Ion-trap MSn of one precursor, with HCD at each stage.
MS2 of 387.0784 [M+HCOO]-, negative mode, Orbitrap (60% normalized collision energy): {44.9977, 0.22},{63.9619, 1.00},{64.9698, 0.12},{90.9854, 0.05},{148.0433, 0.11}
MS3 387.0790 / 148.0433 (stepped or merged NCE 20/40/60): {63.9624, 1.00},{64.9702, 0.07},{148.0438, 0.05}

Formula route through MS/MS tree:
C16H20ClN2O5S-, minus C11H10ClNO3 gives C5H10NO2S-
- Which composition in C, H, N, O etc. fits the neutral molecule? C15H19ClN2O3S
- Structure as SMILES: O=C(NC1CCc2c(Cl)cccc21)N1CCCS(=O)(=O)CC1
